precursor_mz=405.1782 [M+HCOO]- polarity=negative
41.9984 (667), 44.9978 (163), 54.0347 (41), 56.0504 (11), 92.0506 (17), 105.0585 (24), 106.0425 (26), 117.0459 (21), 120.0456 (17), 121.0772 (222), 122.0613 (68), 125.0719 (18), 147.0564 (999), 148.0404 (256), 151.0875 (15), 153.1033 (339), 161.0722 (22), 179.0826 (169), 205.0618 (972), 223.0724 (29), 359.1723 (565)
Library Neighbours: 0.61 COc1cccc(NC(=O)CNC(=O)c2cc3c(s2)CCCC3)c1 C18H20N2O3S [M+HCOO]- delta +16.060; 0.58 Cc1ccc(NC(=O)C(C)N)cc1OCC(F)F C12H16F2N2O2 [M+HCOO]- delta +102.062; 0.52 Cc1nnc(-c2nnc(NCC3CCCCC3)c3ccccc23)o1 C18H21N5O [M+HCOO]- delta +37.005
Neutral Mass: 360.1798
Candidate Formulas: C18H30ClFN2S (-0.6 ppm), C18H24N4O4 (+0.7 ppm), C11H21F5N8 (-2.6 ppm), C16H29FN4S2 (-4.9 ppm); 32 CHNOPSFCl formulas within 5 ppm
Formula: C18H24N4O4
Rdbe: 9
Smiles: NC(=O)COc1cccc(CNC(=O)N2CCCC2C(=O)NC2CC2)c1
Instrument: Orbitrap ID-X, MSn scans merged into one pseudo-MS2
Collision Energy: merged NCE 15/20/40/60
